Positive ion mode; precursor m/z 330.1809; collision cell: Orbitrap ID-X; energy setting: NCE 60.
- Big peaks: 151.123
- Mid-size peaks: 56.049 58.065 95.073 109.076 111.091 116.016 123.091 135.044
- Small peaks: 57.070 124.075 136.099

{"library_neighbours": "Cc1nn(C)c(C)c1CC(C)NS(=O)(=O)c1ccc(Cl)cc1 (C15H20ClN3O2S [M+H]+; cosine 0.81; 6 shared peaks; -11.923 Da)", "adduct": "[M+H]+", "candidate_formulas": "C18H23N3O3 (-1.0 ppm), C10H27N5O5S (+1.0 ppm), C13H23F4N3O2 (+3.0 ppm), C11H29ClN5O2P (-3.4 ppm), C15H24FN3O4 (-4.4 ppm); 17 CHNOPSFCl formulas within 5 ppm", "formula": "C18H23N3O3", "fragments": "151.123 C9H15N2+; 136.099 C8H12N2+; 135.044 C8H7O2+; 123.091 C7H11N2+; 111.091 C6H11N2+; 109.076 C6H9N2+; 58.065 C3H8N+; 56.049 C3H6N+", "smiles": "CCC(NC(=O)Cc1cccc(C(=O)O)c1)c1c(C)nn(C)c1C"}
